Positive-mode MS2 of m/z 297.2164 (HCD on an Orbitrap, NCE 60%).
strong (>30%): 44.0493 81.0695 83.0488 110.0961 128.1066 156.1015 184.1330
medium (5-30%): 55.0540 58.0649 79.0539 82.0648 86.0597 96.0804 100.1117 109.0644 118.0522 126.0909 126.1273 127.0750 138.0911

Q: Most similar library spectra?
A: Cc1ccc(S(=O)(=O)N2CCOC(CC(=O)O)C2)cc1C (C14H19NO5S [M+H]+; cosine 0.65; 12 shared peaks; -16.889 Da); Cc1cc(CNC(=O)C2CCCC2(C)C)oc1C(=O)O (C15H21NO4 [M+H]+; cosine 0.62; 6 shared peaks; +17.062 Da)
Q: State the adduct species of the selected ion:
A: [M+H]+
Q: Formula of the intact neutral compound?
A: C16H28N2O3
Q: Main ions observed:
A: 156.1015 C8H14NO2+; 128.1066 C7H14NO+; 83.0488 C5H7O+; 81.0695 C6H9+; 44.0493 C2H6N+
Q: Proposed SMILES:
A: CC(C)CC1C(=O)NCCCN1C(=O)CCC1CCOC1
